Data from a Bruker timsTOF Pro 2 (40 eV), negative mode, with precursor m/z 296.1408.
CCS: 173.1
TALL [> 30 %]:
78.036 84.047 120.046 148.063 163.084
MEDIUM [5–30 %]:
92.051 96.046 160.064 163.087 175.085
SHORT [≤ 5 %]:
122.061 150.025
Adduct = [M-H]-
Formula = C17H19N3O2
Smiles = c1(C(=O)NCCC(=O)NC(C)c2ccncc2)ccccc1
